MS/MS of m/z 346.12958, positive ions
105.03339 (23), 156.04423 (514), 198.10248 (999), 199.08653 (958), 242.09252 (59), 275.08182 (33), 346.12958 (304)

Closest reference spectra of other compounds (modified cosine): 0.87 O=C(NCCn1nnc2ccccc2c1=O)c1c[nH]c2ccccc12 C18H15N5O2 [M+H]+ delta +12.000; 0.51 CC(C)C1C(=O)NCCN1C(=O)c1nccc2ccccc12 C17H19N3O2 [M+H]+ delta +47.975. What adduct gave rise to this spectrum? [M+H]+. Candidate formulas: C19H23NOS2 (+0.6 ppm), C11H25ClN3O5P (+0.8 ppm), C19H15N5O2 (-0.8 ppm), C12H21F2NO8 (-3.5 ppm), C10H23N3O8S (+5.0 ppm); 33 CHNOPSFCl formulas within 5 ppm. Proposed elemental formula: C19H15N5O2. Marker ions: 105.03339 = benzoyl. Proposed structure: N(CCn1nnc2ccccc2c1=O)C(=O)c1ccc2ncccc2c1. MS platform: Orbitrap ID-X. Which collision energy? NCE 20.
